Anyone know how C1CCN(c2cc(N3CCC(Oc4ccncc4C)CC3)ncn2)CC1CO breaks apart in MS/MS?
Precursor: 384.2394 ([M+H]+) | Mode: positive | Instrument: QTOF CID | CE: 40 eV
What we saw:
strong (>30%): 221.1409 [C11H17N4O+] 275.1877 [C15H23N4O+]
medium (5-30%): 247.1562 [C13H19N4O+]
weak (<5%): 110.0609 [C6H8NO+]
